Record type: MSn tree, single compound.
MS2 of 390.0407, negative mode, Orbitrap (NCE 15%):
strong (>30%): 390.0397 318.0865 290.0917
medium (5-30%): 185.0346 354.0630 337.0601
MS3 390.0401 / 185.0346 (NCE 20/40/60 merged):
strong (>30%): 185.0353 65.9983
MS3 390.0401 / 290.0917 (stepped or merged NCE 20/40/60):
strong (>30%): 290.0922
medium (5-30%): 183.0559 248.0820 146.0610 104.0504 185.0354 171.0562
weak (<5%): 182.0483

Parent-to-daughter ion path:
C18H14Cl2N3O3-, minus CH2Cl2O gives C17H12N3O2-
1. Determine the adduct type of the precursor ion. [M-H]-
2. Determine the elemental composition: C18H15Cl2N3O3
3. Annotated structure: Cc1noc(C)c1-c1cc(Cl)c(Nc2ccccc2C(=O)NO)c(Cl)c1
